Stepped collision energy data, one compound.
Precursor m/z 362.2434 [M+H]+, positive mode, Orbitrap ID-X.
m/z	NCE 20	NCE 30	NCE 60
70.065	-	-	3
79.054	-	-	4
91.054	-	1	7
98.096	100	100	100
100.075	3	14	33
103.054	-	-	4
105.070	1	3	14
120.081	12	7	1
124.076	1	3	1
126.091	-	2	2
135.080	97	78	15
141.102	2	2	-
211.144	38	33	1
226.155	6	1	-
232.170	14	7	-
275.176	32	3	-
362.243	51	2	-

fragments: 275.176 C16H23N2O2+, 211.144 C11H19N2O2+, 135.080 C9H11O+, 120.081 C8H10N+, 105.070 C8H9+, 100.075 C5H10NO+, 98.096 C6H12N+
formula: C20H31N3O3
smiles: C1(CN2CCOCC2)CCN(C(=O)NCc2ccc(COC)cc2)CC1
name: N-{[4-(methoxymethyl)phenyl]methyl}-4-[(morpholin-4-yl)methyl]piperidine-1-carboxamide
